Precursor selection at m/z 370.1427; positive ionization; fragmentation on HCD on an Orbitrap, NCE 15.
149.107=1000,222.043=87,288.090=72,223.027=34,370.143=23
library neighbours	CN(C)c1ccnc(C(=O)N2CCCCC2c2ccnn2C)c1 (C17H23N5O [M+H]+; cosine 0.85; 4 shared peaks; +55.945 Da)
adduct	[M+H]+
candidate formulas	C19H20ClN5O (-0.6 ppm), C13H25Cl2F4N3 (-2.0 ppm), C17H24NO6P (+3.5 ppm), C16H21ClFN5O2 (-3.7 ppm); 43 CHNOPSFCl formulas within 5 ppm
formula	C19H20ClN5O
smiles	Cn1cc(C2CCCCN2C(=O)c2cn(-c3cccc(Cl)c3)cn2)cn1
